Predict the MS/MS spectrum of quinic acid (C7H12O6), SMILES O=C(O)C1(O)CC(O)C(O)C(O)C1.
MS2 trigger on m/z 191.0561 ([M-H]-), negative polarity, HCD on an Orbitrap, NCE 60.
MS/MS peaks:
strong (>30%): 44.998 [CHO2-] 85.029 [C4H5O2-]
medium (5-30%): 41.003 [C2HO-] 43.018 [C2H3O-] 59.013 [C2H3O2-] 81.034 [C5H5O-] 87.008 [C3H3O3-] 93.034 [C6H5O-]
